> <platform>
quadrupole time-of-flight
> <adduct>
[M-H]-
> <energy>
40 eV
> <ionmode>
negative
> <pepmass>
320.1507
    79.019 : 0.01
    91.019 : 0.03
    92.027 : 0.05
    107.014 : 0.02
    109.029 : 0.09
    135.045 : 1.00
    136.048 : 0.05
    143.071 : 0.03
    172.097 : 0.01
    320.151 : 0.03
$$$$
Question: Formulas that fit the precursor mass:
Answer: C17H23NO5 (+1.1 ppm), C10H21ClFN9 (-4.0 ppm), C18H24FNOS (+5.3 ppm); 27 CHNOPSFCl formulas within 10 ppm
Question: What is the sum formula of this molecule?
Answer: C17H23NO5
Question: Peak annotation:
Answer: 143.071 C7H11O3-; 135.045 C8H7O2-; 109.029 C6H5O2-; 92.027 C6H4O-; 91.019 C6H3O-
Question: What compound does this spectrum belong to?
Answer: 3-{[(2,3-dihydro-1,4-benzodioxin-5-yl)methyl]amino}-2-(oxan-4-yl)propanoic acid
Question: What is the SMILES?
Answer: C1CC(C(CNCc2cccc3c2OCCO3)C(=O)O)CCO1
